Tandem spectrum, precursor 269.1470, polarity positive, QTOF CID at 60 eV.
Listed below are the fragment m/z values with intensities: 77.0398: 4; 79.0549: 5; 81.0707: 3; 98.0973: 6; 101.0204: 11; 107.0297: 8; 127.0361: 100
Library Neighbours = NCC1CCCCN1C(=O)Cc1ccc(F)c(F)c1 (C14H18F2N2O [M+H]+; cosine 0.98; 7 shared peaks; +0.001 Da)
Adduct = [M+H]+
Candidate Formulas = C11H19F3N2O2 (-0.5 ppm), C16H22ClF (+1.2 ppm), C14H18F2N2O (+3.7 ppm), C11H22F2N2OS (-8.8 ppm); 17 CHNOPSFCl formulas within 10 ppm
Formula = C14H18F2N2O
Fragments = 127.0361 C7H5F2+; 98.0973 C6H12N+; 81.0707 C6H9+
Smiles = NCC1CCCCN1C(=O)Cc1ccc(F)cc1F
